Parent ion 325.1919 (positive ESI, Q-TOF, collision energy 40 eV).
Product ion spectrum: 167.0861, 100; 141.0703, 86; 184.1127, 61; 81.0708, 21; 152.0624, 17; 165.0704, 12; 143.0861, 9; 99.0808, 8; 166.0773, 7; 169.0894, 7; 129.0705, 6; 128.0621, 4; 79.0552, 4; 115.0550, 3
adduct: [M+H]+
formula: C20H24N2O2
rdbe: 10
groups: urea; benzene ring
smiles: O=C(NC1CCCOCC1)NC1CC1c1ccc2ccccc2c1
